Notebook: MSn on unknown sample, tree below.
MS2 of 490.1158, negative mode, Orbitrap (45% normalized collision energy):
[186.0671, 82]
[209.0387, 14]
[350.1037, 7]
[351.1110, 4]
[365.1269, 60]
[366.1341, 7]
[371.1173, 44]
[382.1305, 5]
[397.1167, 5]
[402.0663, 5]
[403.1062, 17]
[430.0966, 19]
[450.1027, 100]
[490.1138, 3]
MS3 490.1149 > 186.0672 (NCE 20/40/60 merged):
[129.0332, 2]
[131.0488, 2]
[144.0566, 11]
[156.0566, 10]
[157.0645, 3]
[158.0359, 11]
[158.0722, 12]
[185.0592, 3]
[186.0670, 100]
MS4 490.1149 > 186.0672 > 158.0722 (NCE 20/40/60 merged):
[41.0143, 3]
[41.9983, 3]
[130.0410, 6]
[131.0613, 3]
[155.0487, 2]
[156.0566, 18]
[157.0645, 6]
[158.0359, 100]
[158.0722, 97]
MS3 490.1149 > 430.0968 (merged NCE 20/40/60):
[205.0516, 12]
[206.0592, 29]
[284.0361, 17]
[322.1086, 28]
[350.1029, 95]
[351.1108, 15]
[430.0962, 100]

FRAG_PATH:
C22H19F3N5O3S- -(F3H3)-> C22H16N5O3S-
Q: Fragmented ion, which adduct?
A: [M-H]-
Q: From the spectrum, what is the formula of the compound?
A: C22H20F3N5O3S
Q: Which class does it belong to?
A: Quinolones and derivatives
Q: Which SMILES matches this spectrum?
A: CS(=O)(=O)c1cccc(CNc2nc(Nc3ccc4c(c3)CCC(=O)N4)ncc2C(F)(F)F)c1
